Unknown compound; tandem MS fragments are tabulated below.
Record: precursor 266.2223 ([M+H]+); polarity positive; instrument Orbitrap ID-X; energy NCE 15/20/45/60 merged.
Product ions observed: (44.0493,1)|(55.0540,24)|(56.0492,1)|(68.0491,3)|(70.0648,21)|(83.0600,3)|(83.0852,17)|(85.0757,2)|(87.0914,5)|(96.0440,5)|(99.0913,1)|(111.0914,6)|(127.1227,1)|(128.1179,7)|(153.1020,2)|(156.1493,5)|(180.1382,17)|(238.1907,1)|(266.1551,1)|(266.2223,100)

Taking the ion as [M+H]+, the neutral mass is 266.2223 - 1.0073 = 265.2150 Da.
Only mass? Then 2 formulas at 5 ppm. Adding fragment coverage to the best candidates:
C15H27N3O -1.5 ppm, 100%
C8H24FN9 +4.3 ppm, 70%
Under C15H27N3O, m/z 180.1382 reads as C11H18NO+; under C8H24FN9 it has no valid formula.
In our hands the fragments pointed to C15H27N3O: -1.5 ppm, RDBE 4.
MS2 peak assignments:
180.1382 C11H18NO+, loss of C4H10N2
128.1179 C6H14N3+, loss of C9H14O
83.0852 C6H11+, loss of C9H17N3O
70.0648 C4H8N+, loss of C11H20N2O; pyrrolinium (proline/pyrrolidine immonium)
55.0540 C4H7+, loss of C11H21N3O
Substructure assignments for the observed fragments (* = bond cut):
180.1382 *C1CCN(C(=O)CC2CCCC2)C1
83.0852 *CC1CCCC1
55.0540 *CCCC*
We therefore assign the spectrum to O=C(CC1CCCC1)N1CCC(N2CCNCC2)C1, a compound of formula C15H27N3O.
